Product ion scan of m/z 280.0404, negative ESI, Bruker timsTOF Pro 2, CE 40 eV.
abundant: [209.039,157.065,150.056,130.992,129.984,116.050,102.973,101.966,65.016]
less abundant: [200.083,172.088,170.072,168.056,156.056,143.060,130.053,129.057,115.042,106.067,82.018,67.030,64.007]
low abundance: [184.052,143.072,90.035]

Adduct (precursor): [M-H]-. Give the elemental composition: C11H11N3O4S. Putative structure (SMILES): CN(c1ccccc1C(=O)O)S(=O)(=O)c1cn[nH]c1. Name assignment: 2-(N-methyl-1H-pyrazole-4-sulfonamido)benzoic acid.
